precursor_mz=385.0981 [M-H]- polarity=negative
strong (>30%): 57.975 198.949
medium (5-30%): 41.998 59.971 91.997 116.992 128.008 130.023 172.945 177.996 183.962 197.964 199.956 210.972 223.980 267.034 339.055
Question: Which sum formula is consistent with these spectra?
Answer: C17H23ClN2O4S
Question: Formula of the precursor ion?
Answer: C17H22ClN2O4S-
Question: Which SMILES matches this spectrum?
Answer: CCOC(=O)C1CCN(C(=S)Nc2cc(OC)c(Cl)cc2OC)CC1
Question: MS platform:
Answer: Orbitrap ID-X
Question: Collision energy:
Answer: 60% (normalized)
